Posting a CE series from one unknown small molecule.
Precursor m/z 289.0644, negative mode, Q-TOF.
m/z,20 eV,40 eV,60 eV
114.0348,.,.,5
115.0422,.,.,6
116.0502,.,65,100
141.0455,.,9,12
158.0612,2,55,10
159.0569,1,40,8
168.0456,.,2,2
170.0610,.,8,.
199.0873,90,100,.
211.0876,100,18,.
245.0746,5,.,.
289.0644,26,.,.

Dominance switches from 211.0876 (C13H11N2O-) to 116.0502 (C8H6N-) across the collision energy range.
1. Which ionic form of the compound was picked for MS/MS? [M-H]-
2. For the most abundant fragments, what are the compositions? 211.0876 C13H11N2O-; 199.0873 C12H11N2O-; 159.0569 C9H7N2O-; 141.0455 C9H5N2-; 116.0502 C8H6N-
3. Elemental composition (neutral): C14H14N2O3S
4. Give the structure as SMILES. O=C(NC1(C(=O)O)CCSC1)c1cccc2cc[nH]c12
